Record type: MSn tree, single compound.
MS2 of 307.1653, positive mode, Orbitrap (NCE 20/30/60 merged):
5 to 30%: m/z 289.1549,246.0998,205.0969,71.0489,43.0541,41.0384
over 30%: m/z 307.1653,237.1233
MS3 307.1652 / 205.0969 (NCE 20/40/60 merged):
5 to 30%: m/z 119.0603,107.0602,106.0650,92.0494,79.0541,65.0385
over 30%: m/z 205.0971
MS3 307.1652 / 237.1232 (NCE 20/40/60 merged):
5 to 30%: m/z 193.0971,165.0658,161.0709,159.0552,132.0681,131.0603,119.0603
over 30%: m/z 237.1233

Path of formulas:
C16H23N2O4+, minus C5H10O2 gives C11H13N2O2+
C16H23N2O4+, minus C4H6O gives C12H17N2O3+
Adduct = [M+H]+
Formula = C16H22N2O4
Smiles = CCCC(=O)Nc1cc(C(=O)OC)ccc1N1CCOCC1
